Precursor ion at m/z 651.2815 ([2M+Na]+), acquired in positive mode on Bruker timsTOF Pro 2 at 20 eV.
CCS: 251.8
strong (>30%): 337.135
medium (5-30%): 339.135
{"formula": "C18H22N2OS", "fragments": "337.135 C18H22N2NaOS+"}
